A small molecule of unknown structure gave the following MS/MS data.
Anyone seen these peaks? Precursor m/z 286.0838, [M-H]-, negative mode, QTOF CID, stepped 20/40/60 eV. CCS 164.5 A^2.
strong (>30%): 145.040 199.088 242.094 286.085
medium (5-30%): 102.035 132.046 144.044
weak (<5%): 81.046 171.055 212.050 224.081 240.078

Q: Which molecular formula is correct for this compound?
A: C14H13N3O4
Q: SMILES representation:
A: O=C(O)C1CCCN1C(=O)c1n[nH]c(=O)c2ccccc12
